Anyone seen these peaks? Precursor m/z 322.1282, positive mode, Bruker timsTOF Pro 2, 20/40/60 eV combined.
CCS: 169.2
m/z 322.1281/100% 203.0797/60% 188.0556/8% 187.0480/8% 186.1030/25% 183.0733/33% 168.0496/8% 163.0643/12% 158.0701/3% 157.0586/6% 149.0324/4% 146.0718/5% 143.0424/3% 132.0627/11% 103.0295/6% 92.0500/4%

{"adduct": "[M+H]+", "candidate_formulas": "C15H14F3N5 (+2.5 ppm), C17H23NOS2 (-3.7 ppm), C7H18F3N7O2S (+4.5 ppm), C9H17ClFN9O (-6.0 ppm); 44 CHNOPSFCl formulas within 10 ppm", "formula": "C15H14F3N5", "fragments": "203.0797 C9H10F3N2+; 188.0556 C8H7F3N2+; 187.0480 C8H6F3N2+; 186.1030 C11H12N3+; 183.0733 C9H9F2N2+", "smiles": "N#Cc1ccnc(N2CCCC(c3ncc(C(F)(F)F)[nH]3)C2)c1"}
